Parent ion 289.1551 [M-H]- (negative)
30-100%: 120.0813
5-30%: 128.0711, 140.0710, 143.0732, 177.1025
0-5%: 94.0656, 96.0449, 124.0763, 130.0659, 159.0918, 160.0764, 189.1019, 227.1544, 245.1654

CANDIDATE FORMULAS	C11H23ClN6O (+0.7 ppm), C10H23N6O2P (+1.3 ppm), C16H22N2O3 (-2.3 ppm), C9H22N8OS (-4.7 ppm); 8 CHNOPSFCl formulas within 5 ppm
FORMULA	C16H22N2O3
SMILES	c1cc(NC(=O)CN2CCC(C(=O)O)CC2)c(C)cc1C
INSTRUMENT	Orbitrap ID-X
COLLISION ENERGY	60% (normalized)
